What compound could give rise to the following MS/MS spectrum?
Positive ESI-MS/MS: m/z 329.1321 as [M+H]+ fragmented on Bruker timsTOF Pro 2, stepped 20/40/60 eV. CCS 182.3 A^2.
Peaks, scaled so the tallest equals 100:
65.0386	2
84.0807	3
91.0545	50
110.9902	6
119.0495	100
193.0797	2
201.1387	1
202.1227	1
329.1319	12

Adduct [M+H]+ -> M = 329.1321 - 1.0073 = 328.1248 Da
Formula: C18H20N2O2S, +0.8 ppm, RDBE 10 (one of 58 candidates at 10 ppm).
Observed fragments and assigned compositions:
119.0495 C8H7O+, loss of C10H14N2OS
110.9902 C5H3OS+, loss of C13H18N2O
91.0545 C7H7+, loss of C11H14N2O2S
84.0807 C5H10N+, loss of C13H11NO2S; tetrahydropyridinium (piperidine type)
Identity: N-[1-(4-methylbenzoyl)piperidin-4-yl]thiophene-3-carboxamide, C18H20N2O2S, structure Cc1ccc(C(=O)N2CCC(NC(=O)c3ccsc3)CC2)cc1.
